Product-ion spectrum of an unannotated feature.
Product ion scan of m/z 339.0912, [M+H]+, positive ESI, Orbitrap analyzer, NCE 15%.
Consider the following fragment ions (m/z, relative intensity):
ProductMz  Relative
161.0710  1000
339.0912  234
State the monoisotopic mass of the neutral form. 338.0837
The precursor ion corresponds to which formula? C17H15N4O2S+
Annotated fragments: 161.0710 C9H9N2O+
Identify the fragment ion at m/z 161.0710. C9H9N2O+
Which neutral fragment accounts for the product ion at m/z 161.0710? C8H6N2OS
Formula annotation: C17H14N4O2S
rdbe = 13
What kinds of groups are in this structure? amide; benzene ring; furan; pyrazole; thiazole
Enter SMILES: Cn1nc(CNC(=O)c2nc3ccccc3s2)cc1-c1ccco1
